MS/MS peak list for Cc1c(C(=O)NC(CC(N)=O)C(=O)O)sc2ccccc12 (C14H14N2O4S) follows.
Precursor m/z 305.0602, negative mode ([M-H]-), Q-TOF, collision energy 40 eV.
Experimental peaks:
- High: 147.028 [C9H7S-]
- Mid: 146.020 [C9H6S-] / 113.036 [C4H5N2O2-] / 101.041
- Low: 139.015 [C5H3N2O3-]
Ion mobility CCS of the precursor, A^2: 172.8
